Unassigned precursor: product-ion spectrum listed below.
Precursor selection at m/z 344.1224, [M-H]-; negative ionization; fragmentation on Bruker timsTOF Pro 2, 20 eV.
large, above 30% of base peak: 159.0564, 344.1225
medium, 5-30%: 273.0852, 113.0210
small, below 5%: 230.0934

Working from [M-H]-: M = 344.1224 + 1.0073 = 345.1297 Da.
Accurate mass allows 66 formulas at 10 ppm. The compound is C18H17F2N3O2 (+2.3 ppm, 11 rings plus double bonds).
Fragments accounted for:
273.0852 C15H11F2N2O-, loss of C3H5NO
230.0934 C12H12N3O2-, loss of C6H4F2
159.0564 C9H7N2O-, loss of C9H9F2NO
113.0210 C6H3F2-, loss of C12H13N3O2
Proposed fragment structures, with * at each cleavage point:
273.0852 *N1CCc2ccc(NC(=O)c3cccc(F)c3F)cc21
230.0934 *C(=O)Nc1ccc2c(c1)N(C(=O)NCC)CC2
113.0210 *c1cccc(F)c1F
Pretty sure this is N1(C(=O)NCC)CCc2ccc(NC(=O)c3cccc(F)c3F)cc21 - formula checks out as C18H17F2N3O2.
